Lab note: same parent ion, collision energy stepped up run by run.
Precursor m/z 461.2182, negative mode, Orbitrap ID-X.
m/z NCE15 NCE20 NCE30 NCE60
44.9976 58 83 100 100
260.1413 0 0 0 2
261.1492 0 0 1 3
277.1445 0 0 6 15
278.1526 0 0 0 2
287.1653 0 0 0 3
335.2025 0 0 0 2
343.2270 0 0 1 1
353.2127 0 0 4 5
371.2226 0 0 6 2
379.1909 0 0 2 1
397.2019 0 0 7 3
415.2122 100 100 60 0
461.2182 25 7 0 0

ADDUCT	[M+HCOO]-
FRAGMENTS	415.2122 C24H31O6-, 277.1445 C16H21O4-
FORMULA	C24H32O6
SMILES	CC12CCC(O)CC1CCC1C2C(=O)C(O)C2(C)C(c3ccc(=O)oc3)CCC12O
REPORTED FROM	Bufo gargarizans, Bufo bufo
